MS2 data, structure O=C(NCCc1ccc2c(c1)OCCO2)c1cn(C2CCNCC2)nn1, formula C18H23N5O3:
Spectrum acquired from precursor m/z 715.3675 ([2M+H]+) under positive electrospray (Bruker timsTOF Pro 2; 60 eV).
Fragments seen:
strong (>30%): 84.0803
medium (5-30%): 114.0915 163.0775 247.0978
CCS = 259.4
